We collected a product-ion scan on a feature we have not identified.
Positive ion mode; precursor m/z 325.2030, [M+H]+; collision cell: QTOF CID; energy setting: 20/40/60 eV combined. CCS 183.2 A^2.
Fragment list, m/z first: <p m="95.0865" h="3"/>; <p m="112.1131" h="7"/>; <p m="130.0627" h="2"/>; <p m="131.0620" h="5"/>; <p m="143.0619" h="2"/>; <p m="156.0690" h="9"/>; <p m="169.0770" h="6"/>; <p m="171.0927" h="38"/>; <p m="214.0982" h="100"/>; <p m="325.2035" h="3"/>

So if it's [M+H]+, the molecule itself is 325.2030 - 1.0073 = 324.1957 Da.
Q: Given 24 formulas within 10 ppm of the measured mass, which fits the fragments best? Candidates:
C19H24N4O +2.2 ppm, 99%
C9H22F2N10O +3.4 ppm, 93%
C11H28N6O3S +4.2 ppm, 70%
C14H24F4N4 +6.2 ppm, 64%
C12H21FN10 +7.0 ppm, 95%
Highest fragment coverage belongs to C19H24N4O, which deviates by +2.2 ppm and has RDBE 10.
Consistent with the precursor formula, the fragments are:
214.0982 C12H12N3O+, loss of C7H13N
171.0927 C11H11N2+, loss of C8H14N2O
169.0770 C11H9N2+, loss of C8H16N2O
156.0690 C10H8N2+, loss of C9H17N2O
131.0620 C8H7N2+, loss of C11H18N2O
112.1131 C7H14N+, loss of C12H11N3O
Fragment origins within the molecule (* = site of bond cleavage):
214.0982 *C(=O)NCc1nc2ccccc2n1C1CC1
171.0927 *Cc1nc2ccccc2n1C1CC1
169.0770 *Cc1nc2ccccc2n1C1CC1
156.0690 *c1nc2ccccc2n1C1CC1
The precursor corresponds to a C19H24N4O species with structure C12(CCCN(C(=O)NCc3nc4ccccc4n3C3CC3)C1)CC2.
